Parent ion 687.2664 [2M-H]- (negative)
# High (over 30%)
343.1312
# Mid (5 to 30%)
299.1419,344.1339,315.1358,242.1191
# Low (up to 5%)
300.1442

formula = C18H20N2O5
groups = carboxylic acid; amide; benzene ring; piperidine; furan
smiles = CNC(=O)C1CCC(C(=O)O)N(C(=O)c2coc3c(C)cccc23)C1
instrument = Bruker timsTOF Pro 2
collision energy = 40 eV
ccs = 264.6
